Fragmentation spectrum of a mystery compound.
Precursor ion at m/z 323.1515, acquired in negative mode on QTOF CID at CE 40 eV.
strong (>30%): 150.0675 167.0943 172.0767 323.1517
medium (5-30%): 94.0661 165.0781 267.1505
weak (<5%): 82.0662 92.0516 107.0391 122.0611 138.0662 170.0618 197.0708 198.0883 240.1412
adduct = [M-H]-
formula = C18H20N4O2
smiles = O=C(c1ccc2c(c1)CCC=C2)N1CCCCC1c1nc(=O)[nH][nH]1
